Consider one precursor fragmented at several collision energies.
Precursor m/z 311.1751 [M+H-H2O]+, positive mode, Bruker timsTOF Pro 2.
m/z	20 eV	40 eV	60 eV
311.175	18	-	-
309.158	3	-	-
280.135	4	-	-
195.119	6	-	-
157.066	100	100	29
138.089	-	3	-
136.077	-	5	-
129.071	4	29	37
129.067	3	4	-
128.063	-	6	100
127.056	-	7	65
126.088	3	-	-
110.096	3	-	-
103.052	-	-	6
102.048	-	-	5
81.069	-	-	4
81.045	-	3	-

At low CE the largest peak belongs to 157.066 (C11H9O+); by high CE, 128.063 (C10H8+) is largest.
1. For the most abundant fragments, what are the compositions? 157.066 C11H9O+, 129.071 C10H9+, 128.063 C10H8+, 127.056 C10H7+
2. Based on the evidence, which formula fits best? C19H24N2O3
3. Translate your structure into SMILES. CNC(=O)CC1(O)CCCN(C(=O)c2ccc3c(c2)CCC=C3)C1
4. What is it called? 2-[1-(7,8-dihydronaphthalene-2-carbonyl)-3-hydroxypiperidin-3-yl]-N-methylacetamide
